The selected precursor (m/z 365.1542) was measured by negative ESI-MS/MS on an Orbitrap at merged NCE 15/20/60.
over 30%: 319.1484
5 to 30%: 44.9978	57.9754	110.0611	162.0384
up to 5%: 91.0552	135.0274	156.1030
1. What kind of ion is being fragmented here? [M+HCOO]-
2. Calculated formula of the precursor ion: C18H25N2O4S-
3. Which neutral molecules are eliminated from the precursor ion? CH2O2 (formic acid from the adduct) to 319.1484
4. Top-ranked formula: C17H24N2O2S
5. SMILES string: CCOC(=O)C1CCN(C(=S)NCCc2ccccc2)CC1
